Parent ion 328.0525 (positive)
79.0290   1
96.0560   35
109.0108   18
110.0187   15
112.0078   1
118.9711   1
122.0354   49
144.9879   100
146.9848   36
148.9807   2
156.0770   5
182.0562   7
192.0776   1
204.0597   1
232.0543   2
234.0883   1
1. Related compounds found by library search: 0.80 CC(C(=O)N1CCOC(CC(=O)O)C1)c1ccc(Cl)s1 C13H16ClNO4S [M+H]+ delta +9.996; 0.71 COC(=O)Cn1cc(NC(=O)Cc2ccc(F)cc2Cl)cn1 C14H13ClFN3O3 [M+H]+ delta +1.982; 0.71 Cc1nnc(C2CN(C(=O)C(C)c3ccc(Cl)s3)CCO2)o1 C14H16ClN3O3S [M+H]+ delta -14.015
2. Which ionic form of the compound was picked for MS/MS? [M+H]+
3. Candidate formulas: C9H17Cl2F2NO5 (+0.1 ppm), C13H14ClN3O3S (+2.4 ppm), C11H16ClFNO5P (+4.2 ppm), C16H10FN3O2S (-7.8 ppm); 94 CHNOPSFCl formulas within 10 ppm
4. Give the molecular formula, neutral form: C13H14ClN3O3S
5. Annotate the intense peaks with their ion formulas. 182.0562 C7H8N3O3+, 156.0770 C6H10N3O2+, 144.9879 C6H6ClS+, 122.0354 C5H4N3O+, 110.0187 C6H6S+, 109.0108 C6H5S+, 96.0560 C4H6N3+
6. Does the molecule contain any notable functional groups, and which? ester, amide, methoxy, thiophene, pyrazole, aryl chloride
7. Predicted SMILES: COC(=O)Cn1ccc(NC(=O)C(C)c2ccc(Cl)s2)n1
8. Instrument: Bruker timsTOF Pro 2
9. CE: 40 eV
10. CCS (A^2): 175.5
